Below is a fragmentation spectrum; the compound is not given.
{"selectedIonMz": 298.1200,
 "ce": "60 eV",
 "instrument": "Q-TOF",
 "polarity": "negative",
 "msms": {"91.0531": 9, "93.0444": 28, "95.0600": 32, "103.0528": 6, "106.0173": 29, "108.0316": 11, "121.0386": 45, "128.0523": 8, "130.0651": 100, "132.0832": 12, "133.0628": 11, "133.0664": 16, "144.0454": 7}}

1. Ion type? [M-H]-
2. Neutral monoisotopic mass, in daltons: 299.1270
3. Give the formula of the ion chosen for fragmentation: C16H16N3O3-
4. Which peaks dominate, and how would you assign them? 133.0664 C9H9O-; 132.0832 C9H10N-; 130.0651 C9H8N-; 128.0523 C9H6N-; 108.0316 C5H4N2O-; 106.0173 C5H2N2O-; 95.0600 C5H7N2-; 93.0444 C5H5N2-
5. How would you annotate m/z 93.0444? C5H5N2-
6. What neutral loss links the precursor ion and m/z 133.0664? C7H7N3O2
7. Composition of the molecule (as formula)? C16H17N3O3
8. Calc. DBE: 10
9. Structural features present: carboxylic acid, amide, benzene ring, pyrazole
10. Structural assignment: Cn1cc(CC(=O)N2CCc3c(cccc3C(=O)O)C2)cn1
